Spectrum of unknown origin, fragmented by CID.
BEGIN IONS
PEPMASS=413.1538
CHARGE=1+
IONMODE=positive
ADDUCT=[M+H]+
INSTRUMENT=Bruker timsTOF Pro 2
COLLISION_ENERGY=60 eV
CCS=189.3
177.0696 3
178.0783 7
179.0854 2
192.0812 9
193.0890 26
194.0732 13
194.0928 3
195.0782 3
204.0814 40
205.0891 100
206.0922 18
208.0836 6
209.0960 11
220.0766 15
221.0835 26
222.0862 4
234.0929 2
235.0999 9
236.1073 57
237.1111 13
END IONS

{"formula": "C22H24N2O4S", "smiles": "N(C(=O)CCc1c(-c2ccc(OC)cc2)[nH]c2ccccc12)C1CCS(=O)(=O)C1"}
